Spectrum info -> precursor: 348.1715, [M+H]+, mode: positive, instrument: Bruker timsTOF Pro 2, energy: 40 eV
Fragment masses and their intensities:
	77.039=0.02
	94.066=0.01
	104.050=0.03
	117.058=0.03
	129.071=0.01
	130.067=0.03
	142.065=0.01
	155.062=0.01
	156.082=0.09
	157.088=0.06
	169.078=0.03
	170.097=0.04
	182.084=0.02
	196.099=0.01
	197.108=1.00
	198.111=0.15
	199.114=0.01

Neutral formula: C21H21N3O2
Which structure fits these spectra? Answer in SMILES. CC(=O)Nc1ccccc1OCc1nn(-c2ccccc2)c2c1CCC2
